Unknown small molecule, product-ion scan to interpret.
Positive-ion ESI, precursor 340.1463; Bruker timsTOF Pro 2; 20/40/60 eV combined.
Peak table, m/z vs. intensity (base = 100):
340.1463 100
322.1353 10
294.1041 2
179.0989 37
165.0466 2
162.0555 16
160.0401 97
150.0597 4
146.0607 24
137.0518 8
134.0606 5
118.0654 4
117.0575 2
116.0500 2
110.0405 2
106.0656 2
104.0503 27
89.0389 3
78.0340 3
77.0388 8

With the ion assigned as [M+H]+, the free molecule has mass 340.1463 - 1.0073 = 339.1390.
52 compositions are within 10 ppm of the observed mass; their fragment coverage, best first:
C16H19F2N3O3 -1.3 ppm, 100%
C19H18FN3O2 +2.1 ppm, 100%
C17H23FNO3P -2.8 ppm, 100%
C12H15F2N9O +6.7 ppm, 100%
Both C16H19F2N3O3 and C19H18FN3O2 rationalize the MS/MS pattern to the same extent, and the correct formula is C19H18FN3O2 (+2.1 ppm, RDBE 12).
So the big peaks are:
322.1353 C19H17FN3O+, loss of water (H2O)
179.0989 C10H12FN2+, loss of C9H7NO2
162.0555 C9H8NO2+, loss of C10H11FN2
160.0401 C9H6NO2+, loss of C10H13FN2
137.0518 C7H6FN2+, loss of C12H13NO2
134.0606 C8H8NO+, loss of C11H11FN2O
77.0388 C6H5+, loss of C13H14FN3O2; phenyl
For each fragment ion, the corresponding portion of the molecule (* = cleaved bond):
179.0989 *Nc1c(F)cccc1N1CCCC1
162.0555 *C(=O)c1cc2nc(C)ccc2o1
160.0401 *C(=O)c1cc2nc(C)ccc2o1
134.0606 *c1cc2nc(C)ccc2o1
The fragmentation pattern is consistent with Cc1ccc2oc(C(=O)Nc3c(F)cccc3N3CCCC3)cc2n1, formula C19H18FN3O2.
